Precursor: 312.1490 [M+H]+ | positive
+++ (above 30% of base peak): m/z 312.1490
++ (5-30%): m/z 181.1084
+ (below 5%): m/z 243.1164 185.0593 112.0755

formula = C13H21N5O2S
groups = amide, tertiary amine, thioether, morpholine
smiles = O=C(C1CN(CCn2nccn2)CCO1)N1CCSCC1
instrument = Orbitrap ID-X
collision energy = NCE 20%
